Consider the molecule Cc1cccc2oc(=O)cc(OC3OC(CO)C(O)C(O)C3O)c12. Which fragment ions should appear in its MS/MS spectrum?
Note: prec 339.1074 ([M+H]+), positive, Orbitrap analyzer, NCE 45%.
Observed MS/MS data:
79.0540 2
105.0697 3
135.0440 22
177.0549 100
